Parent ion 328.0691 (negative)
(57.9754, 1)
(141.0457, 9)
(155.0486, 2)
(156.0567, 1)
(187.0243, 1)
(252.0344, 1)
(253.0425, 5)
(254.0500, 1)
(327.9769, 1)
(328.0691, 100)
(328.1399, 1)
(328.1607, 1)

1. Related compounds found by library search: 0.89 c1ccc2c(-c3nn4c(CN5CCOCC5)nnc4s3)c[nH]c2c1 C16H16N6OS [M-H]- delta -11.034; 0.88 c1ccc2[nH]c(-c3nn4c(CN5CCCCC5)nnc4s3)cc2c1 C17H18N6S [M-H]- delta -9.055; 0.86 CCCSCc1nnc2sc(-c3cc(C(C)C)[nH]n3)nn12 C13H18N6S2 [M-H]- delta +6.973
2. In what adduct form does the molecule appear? [M-H]-
3. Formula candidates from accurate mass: C11H20FNO5S2 (-1.0 ppm), C15H15N5S2 (-1.6 ppm), C9H14F3N5O3S (-1.7 ppm); 35 CHNOPSFCl formulas within 5 ppm
4. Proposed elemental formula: C15H15N5S2
5. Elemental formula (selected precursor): C15H14N5S2-
6. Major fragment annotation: 253.0425 C12H7N5S-
7. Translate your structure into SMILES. CCCSCc1nnc2sc(-c3cc4ccccc4[nH]3)nn12
8. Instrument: Orbitrap ID-X
9. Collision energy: NCE 20
